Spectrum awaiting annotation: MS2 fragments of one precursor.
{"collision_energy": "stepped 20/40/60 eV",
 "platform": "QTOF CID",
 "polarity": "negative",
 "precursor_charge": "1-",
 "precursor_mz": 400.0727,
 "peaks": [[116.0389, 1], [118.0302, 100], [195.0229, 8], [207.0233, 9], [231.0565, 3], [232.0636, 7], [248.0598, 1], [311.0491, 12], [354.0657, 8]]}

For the [M+HCOO]- case the neutral comes to 400.0727 - 44.9982 = 355.0745 Da.
Within 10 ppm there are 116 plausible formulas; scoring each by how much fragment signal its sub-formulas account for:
C24H9N3O -0.2 ppm, 100%
C14H7F2N9O +0.9 ppm, 100%
C16H13N5O3S +1.7 ppm, 100%
C19H9F4N3 +3.5 ppm, 100%
Tie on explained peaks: C16H13N5O3S vs C24H9N3O. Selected C16H13N5O3S at +1.7 ppm, RDBE 13.
Fragment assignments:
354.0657 C16H12N5O3S-, loss of formic acid from the adduct (CH2O2)
118.0302 C7H4NO-, loss of C10H10N4O4S
Record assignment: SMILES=c1cc(S(C)(=O)=O)ccc1-n1nnnc1COc1cccc(C#N)c1; formula=C16H13N5O3S
